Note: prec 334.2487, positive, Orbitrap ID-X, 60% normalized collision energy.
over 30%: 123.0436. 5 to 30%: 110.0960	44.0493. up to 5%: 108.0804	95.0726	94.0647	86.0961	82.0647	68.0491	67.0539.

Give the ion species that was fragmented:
[M+H]+
Exact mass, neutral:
333.2416
Ion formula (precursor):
C19H32N3O2+
Fragment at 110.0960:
C7H12N+
Write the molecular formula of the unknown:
C19H31N3O2
What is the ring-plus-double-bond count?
6
Functional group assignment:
amide, tertiary amine, piperidine, furan
Identify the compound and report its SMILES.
Cc1cc(C)c(C(=O)NCC2(N3CCCCC3)CCN(C)CC2)o1
